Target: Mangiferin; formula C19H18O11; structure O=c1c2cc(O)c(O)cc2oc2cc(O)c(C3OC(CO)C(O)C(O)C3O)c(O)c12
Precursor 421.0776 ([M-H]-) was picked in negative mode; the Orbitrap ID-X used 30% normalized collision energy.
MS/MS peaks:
(259.024, 11)
(271.023, 4)
(301.034, 100)
(313.034, 3)
(331.044, 92)
(343.046, 4)
(403.065, 10)
(421.077, 12)
